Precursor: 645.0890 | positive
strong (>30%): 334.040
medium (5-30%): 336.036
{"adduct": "[2M+Na]+", "neutral_mass": "311.0495", "formula": "C13H14ClN3O2S", "instrument": "Bruker timsTOF Pro 2", "collision_energy": "60 eV", "ccs": "251.9"}
